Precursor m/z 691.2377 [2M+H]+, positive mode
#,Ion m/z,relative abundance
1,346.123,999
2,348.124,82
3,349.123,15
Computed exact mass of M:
345.1147
Molecular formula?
C17H19N3O3S
Which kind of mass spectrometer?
Bruker timsTOF Pro 2
Collision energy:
20 eV
Collision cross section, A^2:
244.9
